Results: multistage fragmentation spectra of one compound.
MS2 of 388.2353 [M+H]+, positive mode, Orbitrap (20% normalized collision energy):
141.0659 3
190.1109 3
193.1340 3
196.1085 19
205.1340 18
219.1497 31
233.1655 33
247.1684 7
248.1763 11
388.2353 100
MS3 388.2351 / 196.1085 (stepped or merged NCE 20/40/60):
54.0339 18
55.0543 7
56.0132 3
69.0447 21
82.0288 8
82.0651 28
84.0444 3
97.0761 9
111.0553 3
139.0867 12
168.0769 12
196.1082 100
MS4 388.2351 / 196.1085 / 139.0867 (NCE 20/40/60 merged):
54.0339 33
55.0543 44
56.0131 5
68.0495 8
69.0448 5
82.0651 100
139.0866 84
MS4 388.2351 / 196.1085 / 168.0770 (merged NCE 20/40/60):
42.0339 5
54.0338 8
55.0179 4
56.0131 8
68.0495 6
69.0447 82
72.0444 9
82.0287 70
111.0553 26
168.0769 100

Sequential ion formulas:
C20H30N5O3+, minus C11H16N2O gives C9H14N3O2+, minus C2H3NO gives C7H11N2O+
C20H30N5O3+, minus C11H16N2O gives C9H14N3O2+, minus C2H4 gives C7H10N3O2+
1. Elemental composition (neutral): C20H29N5O3
2. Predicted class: Piperazines
3. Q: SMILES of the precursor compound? O=c1n(C)c(NCCCN2CCN(c3ccccc3OC)CC2)cc(=O)n1C
4. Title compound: urapidil
